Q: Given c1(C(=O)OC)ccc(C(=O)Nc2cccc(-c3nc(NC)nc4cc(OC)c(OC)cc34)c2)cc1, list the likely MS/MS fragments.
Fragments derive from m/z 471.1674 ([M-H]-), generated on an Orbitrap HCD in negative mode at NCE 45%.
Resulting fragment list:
```
mass_to_charge:121.029, i:91
mass_to_charge:291.088, i:16
mass_to_charge:293.103, i:58
mass_to_charge:305.067, i:16
mass_to_charge:306.076, i:10
mass_to_charge:319.082, i:16
mass_to_charge:320.090, i:28
mass_to_charge:321.098, i:45
mass_to_charge:368.126, i:15
mass_to_charge:397.129, i:12
mass_to_charge:427.140, i:23
mass_to_charge:438.129, i:15
mass_to_charge:440.113, i:22
mass_to_charge:441.119, i:57
mass_to_charge:455.135, i:100
mass_to_charge:471.165, i:41
```
